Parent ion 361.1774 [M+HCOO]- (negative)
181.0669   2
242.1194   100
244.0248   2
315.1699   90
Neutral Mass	316.1787
Formula	C18H24N2O3
Precursor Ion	C19H25N2O5-
Neutral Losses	CH2O2 (formic acid from the adduct) to 315.1699
Smiles	CNC(=O)CC1(O)CCCN(C(=O)c2ccc3c(c2)CCC3)C1
Name	2-[1-(2,3-dihydro-1H-indene-5-carbonyl)-3-hydroxypiperidin-3-yl]-N-methylacetamide
Instrument	Bruker timsTOF Pro 2
Collision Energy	20 eV
Ccs	186.6
